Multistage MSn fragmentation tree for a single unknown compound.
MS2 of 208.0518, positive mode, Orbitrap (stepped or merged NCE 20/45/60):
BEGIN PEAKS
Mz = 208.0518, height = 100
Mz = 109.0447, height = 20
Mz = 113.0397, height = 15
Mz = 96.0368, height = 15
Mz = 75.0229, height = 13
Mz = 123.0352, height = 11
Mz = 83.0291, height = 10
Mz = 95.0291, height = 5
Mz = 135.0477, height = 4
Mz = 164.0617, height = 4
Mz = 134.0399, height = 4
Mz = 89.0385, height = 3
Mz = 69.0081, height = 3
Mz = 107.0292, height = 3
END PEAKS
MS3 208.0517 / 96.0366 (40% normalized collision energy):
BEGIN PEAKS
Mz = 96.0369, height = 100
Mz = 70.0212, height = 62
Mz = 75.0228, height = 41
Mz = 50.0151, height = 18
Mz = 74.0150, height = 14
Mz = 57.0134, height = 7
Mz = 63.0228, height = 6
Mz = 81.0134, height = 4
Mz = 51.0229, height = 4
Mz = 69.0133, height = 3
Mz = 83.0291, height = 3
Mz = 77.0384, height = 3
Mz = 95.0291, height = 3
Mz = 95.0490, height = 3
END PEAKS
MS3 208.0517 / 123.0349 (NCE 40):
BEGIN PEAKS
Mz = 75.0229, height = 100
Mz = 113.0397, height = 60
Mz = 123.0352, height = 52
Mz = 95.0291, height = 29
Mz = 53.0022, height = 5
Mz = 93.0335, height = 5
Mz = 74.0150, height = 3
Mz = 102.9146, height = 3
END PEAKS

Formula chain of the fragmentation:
C9H7FN3O2+, minus C3H2N3O2 gives C6H5F+
Fragmented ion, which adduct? [M+H]+
Composition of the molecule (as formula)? C9H6FN3O2
Assigned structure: O=C(O)c1cnnn1-c1cccc(F)c1
